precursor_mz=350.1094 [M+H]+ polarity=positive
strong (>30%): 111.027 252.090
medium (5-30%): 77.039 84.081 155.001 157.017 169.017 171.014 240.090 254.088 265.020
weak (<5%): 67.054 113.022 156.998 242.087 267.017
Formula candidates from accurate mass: C14H15N5O6 (-0.3 ppm), C9H22Cl2FN7S (+0.8 ppm), C17H20ClN3OS (+1.6 ppm), C15H19N5OS2 (-2.8 ppm), C16H17FN3O3P (+8.5 ppm); 86 CHNOPSFCl formulas within 10 ppm. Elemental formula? C17H20ClN3OS. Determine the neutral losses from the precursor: C5H11N (piperidine) to 265.020. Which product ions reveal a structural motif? 84.081 = tetrahydropyridinium (piperidine type). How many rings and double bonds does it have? 9. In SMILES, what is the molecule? O=C(c1cnc(NCCc2ccsc2)c(Cl)c1)N1CCCCC1. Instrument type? Bruker timsTOF Pro 2. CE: 40 eV. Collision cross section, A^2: 182.2.
